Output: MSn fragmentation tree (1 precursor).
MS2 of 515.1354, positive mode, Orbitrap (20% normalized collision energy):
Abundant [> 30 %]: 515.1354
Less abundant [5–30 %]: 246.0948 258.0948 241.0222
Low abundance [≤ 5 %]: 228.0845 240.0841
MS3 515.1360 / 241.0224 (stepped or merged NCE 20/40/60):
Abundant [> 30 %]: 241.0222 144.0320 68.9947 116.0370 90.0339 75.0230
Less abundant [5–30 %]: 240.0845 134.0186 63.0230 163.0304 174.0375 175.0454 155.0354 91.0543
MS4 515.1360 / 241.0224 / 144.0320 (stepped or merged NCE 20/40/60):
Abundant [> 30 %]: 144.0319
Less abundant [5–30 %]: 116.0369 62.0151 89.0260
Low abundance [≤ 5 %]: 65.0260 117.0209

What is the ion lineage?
C25H22F3N4O3S+, minus C15H18N2OS gives C10H4F3N2O2+, minus C2F3O gives C8H4N2O+
- How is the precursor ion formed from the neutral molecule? [M+H]+
- What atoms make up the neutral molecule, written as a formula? C25H21F3N4O3S
- Give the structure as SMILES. O=C(NCC1(c2nc(-c3ccccc3)cs2)CCOCC1)c1cccc(-c2noc(C(F)(F)F)n2)c1
